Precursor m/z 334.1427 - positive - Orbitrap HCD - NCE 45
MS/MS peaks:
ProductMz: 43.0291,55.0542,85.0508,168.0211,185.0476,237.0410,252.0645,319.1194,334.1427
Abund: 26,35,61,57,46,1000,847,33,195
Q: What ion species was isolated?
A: [M+H]+
Q: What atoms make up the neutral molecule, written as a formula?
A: C16H20ClN5O
Q: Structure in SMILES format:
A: O(C)c1ccc(Cl)cc1-c1nc(N)nc(NC2CCCCC2)n1
